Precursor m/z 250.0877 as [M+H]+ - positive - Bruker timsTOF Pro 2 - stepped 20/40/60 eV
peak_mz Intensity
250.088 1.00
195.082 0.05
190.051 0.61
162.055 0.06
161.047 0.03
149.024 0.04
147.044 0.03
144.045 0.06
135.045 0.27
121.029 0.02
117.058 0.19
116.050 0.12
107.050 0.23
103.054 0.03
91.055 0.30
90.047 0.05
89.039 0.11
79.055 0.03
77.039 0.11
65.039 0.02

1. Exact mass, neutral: 249.0801
2. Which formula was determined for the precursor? C13H13FNO3+
3. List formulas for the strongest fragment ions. 190.051 C10H8NO3+; 162.055 C9H8NO2+; 107.050 C4H8FO2+; 89.039 C7H5+; 77.039 C6H5+
4. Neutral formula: C13H12FNO3
5. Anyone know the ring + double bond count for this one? 8
6. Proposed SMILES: O=C(OCCCF)c1ccc(-c2cnco2)cc1
